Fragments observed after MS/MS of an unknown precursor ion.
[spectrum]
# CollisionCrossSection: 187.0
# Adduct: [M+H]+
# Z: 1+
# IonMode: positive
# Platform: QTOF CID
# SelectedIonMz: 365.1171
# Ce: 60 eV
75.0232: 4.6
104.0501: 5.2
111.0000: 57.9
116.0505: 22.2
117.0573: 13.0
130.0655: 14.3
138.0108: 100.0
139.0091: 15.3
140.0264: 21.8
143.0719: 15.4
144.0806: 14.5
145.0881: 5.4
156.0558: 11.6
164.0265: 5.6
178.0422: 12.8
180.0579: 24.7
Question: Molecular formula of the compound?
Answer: C20H17ClN4O
Question: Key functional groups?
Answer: aniline nitrogen; benzene ring; indole; pyrrolidine; aryl chloride
Question: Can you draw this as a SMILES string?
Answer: Clc1ccccc1N1CCC(c2nc(-c3cccc4[nH]ccc34)no2)C1
